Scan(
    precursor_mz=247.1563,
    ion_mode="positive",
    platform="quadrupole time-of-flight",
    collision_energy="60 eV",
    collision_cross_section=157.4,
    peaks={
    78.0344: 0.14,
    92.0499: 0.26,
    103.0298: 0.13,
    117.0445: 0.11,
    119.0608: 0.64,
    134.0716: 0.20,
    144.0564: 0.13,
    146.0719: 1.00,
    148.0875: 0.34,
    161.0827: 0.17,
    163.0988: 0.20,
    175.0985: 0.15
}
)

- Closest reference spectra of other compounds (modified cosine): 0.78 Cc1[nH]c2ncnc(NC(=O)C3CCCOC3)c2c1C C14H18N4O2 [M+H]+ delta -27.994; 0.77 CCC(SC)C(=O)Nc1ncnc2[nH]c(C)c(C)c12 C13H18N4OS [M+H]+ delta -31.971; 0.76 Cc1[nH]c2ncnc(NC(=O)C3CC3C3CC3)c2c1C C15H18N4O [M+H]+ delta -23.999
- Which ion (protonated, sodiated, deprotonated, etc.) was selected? [M+H]+
- what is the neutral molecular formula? C13H18N4O
- Molecular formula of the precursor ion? C13H19N4O+
- Name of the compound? 5,6-dimethyl-7-[(oxolan-2-yl)methyl]-7H-pyrrolo[2,3-d]pyrimidin-4-amine
- Can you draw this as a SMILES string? Cc1c(C)n(CC2CCCO2)c2ncnc(N)c12
